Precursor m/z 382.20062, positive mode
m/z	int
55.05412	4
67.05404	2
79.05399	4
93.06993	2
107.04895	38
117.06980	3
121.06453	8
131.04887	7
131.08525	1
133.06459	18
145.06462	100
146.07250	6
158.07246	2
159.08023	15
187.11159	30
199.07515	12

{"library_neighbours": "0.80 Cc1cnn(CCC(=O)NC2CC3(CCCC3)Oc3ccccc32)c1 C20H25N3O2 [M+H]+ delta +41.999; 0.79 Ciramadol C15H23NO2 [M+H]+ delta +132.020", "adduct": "[M+NH4]+", "formula": "C23H24O4", "precursor_ion": "C23H28NO4+", "fragments": "199.07515 C13H11O2+, 187.11159 C13H15O+, 159.08023 C11H11O+, 146.07250 C10H10O+, 145.06462 C10H9O+, 133.06459 C9H9O+, 131.04887 C9H7O+, 107.04895 C7H7O+", "groups": "ester; benzene ring", "smiles": "CC(=O)Oc1ccc(C(=C2CCCCC2)c2ccc(OC(C)=O)cc2)cc1", "name": "cyclofenil", "instrument": "Orbitrap ID-X", "collision_energy": "NCE 60"}
